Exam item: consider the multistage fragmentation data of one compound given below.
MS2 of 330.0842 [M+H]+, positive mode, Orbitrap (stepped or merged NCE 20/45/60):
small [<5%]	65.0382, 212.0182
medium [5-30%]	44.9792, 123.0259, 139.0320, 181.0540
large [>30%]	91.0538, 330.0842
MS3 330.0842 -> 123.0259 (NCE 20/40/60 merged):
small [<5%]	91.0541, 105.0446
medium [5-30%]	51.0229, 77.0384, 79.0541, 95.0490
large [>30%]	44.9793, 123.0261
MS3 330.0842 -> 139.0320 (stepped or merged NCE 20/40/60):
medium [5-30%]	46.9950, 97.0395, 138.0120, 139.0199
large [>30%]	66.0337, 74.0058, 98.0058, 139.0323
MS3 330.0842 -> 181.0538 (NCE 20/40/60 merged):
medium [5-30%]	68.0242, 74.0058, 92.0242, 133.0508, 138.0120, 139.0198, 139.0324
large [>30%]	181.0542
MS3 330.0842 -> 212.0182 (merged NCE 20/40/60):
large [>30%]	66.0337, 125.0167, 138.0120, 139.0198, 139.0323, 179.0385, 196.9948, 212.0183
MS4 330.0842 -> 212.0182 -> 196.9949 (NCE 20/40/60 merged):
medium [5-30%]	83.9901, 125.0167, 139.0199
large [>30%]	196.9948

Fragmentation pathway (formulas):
C15H16N5S2+ -(C8H9N5S)-> C7H7S+
C15H16N5S2+ -(C9H9N3S)-> C6H7N2S+
Deduce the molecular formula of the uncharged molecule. C15H15N5S2. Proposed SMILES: CSc1nc(C)cc(-n2cnc(SCc3ccccc3)n2)n1. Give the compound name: 4-[3-(benzylsulfanyl)-1H-1,2,4-triazol-1-yl]-6-methyl-2-(methylsulfanyl)pyrimidine.
